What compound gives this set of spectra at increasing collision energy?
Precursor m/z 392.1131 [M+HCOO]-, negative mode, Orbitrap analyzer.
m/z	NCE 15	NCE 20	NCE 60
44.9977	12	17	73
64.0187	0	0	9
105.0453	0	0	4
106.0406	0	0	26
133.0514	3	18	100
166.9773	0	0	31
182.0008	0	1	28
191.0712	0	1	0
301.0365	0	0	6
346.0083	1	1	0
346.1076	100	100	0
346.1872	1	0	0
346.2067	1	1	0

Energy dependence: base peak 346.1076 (C16H17ClN5O2-) at low CE -> 133.0514 (C6H5N4-) at high CE.
Which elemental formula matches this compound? C16H18ClN5O2. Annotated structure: CCOc1c(Cl)cc(CNc2ccc3nc(C)nn3n2)cc1OC.
